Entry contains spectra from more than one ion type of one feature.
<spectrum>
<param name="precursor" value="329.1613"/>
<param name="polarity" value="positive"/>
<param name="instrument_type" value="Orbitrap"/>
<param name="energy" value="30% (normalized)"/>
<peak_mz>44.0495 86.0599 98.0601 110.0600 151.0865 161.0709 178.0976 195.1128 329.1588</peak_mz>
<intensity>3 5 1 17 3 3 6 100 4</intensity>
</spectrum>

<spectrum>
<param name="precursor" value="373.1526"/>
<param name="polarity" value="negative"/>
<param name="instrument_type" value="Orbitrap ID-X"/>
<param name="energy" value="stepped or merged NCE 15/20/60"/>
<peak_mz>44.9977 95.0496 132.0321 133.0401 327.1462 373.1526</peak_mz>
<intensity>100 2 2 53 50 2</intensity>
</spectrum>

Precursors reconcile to 328.1540 from 329.1613 as [M+H]+, 328.1544 from 373.1526 as [M+HCOO]-.
Q: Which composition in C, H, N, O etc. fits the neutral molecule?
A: C17H20N4O3
Q: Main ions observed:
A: from the [M+H]+ precursor, 195.1128 C10H15N2O2+, 178.0976 C9H12N3O+, 161.0709 C9H9N2O+, 110.0600 C6H8NO+, 86.0599 C4H8NO+
Q: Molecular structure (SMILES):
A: Cc1noc(C)c1CCC(=O)NCCn1cc(-c2ccco2)cn1
